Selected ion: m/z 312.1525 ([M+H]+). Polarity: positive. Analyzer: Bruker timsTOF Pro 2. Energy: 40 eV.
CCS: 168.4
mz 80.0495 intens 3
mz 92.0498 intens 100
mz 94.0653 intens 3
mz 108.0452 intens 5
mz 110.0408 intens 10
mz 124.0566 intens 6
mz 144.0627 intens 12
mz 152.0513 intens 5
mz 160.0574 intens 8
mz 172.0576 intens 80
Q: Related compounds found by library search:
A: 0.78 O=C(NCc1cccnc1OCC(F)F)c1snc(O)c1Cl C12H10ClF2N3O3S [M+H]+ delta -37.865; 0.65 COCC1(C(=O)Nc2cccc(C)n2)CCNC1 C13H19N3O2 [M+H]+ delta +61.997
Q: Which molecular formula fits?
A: C15H19F2N3O2
Q: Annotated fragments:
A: 172.0576 C8H8F2NO+, 144.0627 C7H8F2N+, 92.0498 C6H6N+
Q: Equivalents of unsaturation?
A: 7
Q: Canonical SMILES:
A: C#CC(NC(=O)NCc1cccnc1OCC(F)F)C(C)C
Q: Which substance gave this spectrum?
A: 1-{[2-(2,2-difluoroethoxy)pyridin-3-yl]methyl}-3-(4-methylpent-1-yn-3-yl)urea
